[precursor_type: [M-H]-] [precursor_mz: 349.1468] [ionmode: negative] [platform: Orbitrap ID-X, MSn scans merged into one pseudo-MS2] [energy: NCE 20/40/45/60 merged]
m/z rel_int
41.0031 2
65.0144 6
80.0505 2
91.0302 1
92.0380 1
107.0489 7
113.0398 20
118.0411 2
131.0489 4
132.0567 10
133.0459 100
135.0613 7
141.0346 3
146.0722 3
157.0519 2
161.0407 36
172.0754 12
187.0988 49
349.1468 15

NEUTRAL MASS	350.1543
PRECURSOR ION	C20H18FN4O-
FRAGMENTS	187.0988 C10H11N4-; 172.0754 C9H8N4-; 161.0407 C10H6FO-; 135.0613 C9H8F-; 133.0459 C9H6F-; 113.0398 C9H5-
FORMULA	C20H19FN4O
RDBE	13
GROUPS	amide, benzene ring, pyridine, pyrazole, aryl fluoride
SMILES	c1(C)cc(C)nn1-c1ccc(NC(=O)C2CC2c2ccc(F)cc2)cn1
